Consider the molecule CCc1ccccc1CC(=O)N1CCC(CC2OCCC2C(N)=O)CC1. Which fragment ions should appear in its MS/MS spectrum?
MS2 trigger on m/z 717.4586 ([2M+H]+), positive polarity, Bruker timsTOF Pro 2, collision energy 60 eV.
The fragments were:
196.133 13
213.161 93 C11H21N2O2+
359.233 100
Collision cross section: 270.6
